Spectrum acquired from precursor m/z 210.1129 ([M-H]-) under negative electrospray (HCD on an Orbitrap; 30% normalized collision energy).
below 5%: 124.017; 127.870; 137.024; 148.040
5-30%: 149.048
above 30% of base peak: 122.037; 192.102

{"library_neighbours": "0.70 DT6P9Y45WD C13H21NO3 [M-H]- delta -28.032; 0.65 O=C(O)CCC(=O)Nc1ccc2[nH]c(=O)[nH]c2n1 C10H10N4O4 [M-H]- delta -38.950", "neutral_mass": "211.1208", "formula": "C11H17NO3", "fragments": "192.102 C11H14NO2-; 149.048 C8H7NO2-; 122.037 C7H6O2-", "rdbe": "4", "class": "Benzenoids > Phenols > Benzenediols", "groups": "phenol, alcohol, secondary amine, benzene ring", "smiles": "CC(C)NCC(O)c1ccc(O)c(O)c1", "name": "Isoproterenol"}
